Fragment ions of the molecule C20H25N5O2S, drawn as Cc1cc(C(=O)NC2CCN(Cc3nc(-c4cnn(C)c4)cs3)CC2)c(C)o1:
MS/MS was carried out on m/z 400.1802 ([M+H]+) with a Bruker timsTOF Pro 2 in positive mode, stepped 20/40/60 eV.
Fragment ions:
400.181[54]; 261.117[3]; 235.144[19]; 192.102[16]; 178.044[15]
138.026[13]; 123.045[100]; 81.034[4]
CCS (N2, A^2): 200.1
